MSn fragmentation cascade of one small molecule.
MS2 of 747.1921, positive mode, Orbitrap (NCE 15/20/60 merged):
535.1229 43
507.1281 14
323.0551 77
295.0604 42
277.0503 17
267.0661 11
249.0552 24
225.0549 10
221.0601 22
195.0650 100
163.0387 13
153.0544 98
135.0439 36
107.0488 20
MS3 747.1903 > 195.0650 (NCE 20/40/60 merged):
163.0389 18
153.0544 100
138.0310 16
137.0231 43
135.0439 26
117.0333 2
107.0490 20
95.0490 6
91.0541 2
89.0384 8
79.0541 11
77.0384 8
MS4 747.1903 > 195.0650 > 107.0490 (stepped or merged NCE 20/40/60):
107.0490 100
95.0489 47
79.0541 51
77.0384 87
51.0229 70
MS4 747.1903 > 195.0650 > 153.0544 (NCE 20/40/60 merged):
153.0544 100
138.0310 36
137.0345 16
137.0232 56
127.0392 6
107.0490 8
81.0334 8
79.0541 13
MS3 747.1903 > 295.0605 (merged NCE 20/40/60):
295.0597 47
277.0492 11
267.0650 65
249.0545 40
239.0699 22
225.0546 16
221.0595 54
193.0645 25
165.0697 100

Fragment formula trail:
C38H35O16+ -(C28H24O12)-> C10H11O4+ -(C3H4O3)-> C7H7O+
C38H35O16+ -(C28H24O12)-> C10H11O4+ -(C2H2O)-> C8H9O3+
C38H35O16+ -(C21H24O11)-> C17H11O5+
1. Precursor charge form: [M+H]+
2. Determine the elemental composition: C38H34O16
3. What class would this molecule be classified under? 2-arylbenzofuran flavonoids
4. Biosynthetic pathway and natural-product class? Shikimates and Phenylpropanoids; Lignans; Neolignans
5. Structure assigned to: Dimethyl lithospermate B
6. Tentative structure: O1c2c(O)ccc(C=CC(=O)OC(Cc3ccc(O)c(O)c3)C(=O)OC)c2C(C(=O)OC(Cc2ccc(O)c(O)c2)C(=O)OC)C1c1ccc(O)c(O)c1
7. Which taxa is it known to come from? Salvia przewalskii, Cynoglossum stylosum
